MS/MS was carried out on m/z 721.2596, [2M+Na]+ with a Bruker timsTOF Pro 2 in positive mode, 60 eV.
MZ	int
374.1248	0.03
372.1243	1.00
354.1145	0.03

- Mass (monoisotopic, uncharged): 349.1348
- Top-ranked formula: C18H23NO4S
- Which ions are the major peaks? 372.1243 C18H23NNaO4S+
